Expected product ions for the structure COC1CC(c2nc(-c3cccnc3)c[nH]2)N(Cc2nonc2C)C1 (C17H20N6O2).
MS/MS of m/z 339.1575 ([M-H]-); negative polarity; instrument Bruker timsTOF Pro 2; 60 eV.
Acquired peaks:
Product m/z: 83.0244, 144.0558, 157.0652, 169.0520, 170.0721, 182.0728, 183.0785, 184.0886, 194.0727, 195.0670, 196.0876, 197.0843, 198.0686, 208.0758, 209.0849, 221.0837
I: 15, 22, 8, 26, 100, 13, 15, 24, 21, 8, 43, 6, 15, 6, 7, 27
Ion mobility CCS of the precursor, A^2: 181.3
